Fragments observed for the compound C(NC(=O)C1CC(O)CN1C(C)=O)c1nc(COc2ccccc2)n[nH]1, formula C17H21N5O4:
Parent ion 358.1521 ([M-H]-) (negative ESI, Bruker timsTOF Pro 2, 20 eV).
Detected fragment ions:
over 30%: 358.1519 264.1108
5 to 30%: 109.0522 316.1418
up to 5%: 93.0350 236.1047 171.0779 222.0999 203.0935 210.0886
CCS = 189.2
